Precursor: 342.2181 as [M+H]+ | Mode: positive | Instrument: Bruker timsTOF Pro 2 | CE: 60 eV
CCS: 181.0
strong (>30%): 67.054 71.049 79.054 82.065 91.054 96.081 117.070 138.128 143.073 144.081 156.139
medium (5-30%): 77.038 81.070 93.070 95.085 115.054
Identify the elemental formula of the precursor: C20H28N3O2+. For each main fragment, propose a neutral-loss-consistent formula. 156.139 C9H18NO+; 144.081 C10H10N+; 71.049 C4H7O+. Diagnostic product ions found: 91.054 = benzyl/tropylium; 77.038 = phenyl. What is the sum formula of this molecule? C20H27N3O2. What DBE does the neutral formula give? 9. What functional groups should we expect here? urea, benzene ring, indole, piperidine. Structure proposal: O=C(NCCc1cccc2[nH]ccc12)N1CCC(C2CCCO2)CC1.
